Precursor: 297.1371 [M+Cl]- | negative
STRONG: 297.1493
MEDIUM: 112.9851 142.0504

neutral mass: 262.1681
formula: C15H22N2O2
precursor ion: C15H22ClN2O2-
instrument: Orbitrap ID-X
collision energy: NCE 15%
